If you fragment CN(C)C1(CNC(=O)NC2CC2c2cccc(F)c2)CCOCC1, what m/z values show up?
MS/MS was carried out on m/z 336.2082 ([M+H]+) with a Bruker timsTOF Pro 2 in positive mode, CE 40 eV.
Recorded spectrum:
67.054:3[C5H7+] 79.054:4[C6H7+] 84.081:3[C5H10N+] 96.081:9[C6H10N+] 97.065:33[C6H9O+] 109.045:27[C7H6F+] 114.092:9[C6H12NO+] 115.054:5[C9H7+] 133.045:2[C9H6F+] 135.061:38[C9H8F+] 152.088:100[C9H11FN+]
